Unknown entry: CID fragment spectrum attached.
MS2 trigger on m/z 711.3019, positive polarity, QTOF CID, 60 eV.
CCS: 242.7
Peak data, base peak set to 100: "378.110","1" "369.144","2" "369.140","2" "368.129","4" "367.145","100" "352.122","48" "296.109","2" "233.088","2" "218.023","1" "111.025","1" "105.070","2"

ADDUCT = [2M+Na]+
NEUTRAL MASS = 344.1558
PRECURSOR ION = C38H48N4NaO4S2+
FRAGMENTS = 367.145 C19H24N2NaO2S+
FORMULA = C19H24N2O2S
RDBE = 9
GROUPS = urea; benzene ring
SMILES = Cc1cccc(C(C)NC(=O)NCc2ccc(S(C)=O)cc2)c1C
